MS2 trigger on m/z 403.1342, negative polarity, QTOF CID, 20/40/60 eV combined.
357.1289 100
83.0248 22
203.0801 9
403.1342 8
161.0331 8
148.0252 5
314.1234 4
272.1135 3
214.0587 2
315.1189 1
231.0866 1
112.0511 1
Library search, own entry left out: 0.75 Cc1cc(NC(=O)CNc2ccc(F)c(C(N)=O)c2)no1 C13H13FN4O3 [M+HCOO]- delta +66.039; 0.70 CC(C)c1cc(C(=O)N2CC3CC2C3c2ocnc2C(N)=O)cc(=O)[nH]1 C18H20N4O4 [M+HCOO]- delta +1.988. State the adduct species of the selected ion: [M+HCOO]-. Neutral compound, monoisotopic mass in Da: 358.1365. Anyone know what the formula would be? C14H17F3N6O2. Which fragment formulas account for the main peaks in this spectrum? 357.1289 C14H16F3N6O2-, 203.0801 C9H10F3N2-, 161.0331 C6H4F3N2-, 83.0248 C3H3N2O-. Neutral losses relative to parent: CH2O2 (formic acid from the adduct) to 357.1289. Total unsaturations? 8. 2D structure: FC(F)(F)c1cn2c(n1)CCC(CNC(=O)NCc1noc(C)n1)C2.
